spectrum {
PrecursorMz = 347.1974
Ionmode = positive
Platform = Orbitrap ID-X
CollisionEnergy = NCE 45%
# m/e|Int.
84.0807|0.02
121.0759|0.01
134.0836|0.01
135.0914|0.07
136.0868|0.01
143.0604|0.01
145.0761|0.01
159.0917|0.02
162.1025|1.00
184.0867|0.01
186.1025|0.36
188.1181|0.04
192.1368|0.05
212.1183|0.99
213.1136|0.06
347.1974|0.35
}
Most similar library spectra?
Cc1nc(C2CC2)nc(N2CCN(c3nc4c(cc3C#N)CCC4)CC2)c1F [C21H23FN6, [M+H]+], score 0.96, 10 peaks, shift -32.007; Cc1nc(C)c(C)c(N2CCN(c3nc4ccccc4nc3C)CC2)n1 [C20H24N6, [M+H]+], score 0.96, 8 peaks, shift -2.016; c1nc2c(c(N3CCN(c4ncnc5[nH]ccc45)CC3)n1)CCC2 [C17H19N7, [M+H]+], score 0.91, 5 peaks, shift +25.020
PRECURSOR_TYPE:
[M+H]+
Molecular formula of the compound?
C20H22N6
RDBE:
13
Give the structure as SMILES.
Cc1nc2ccccc2nc1N1CCN(c2ncnc3c2CCC3)CC1
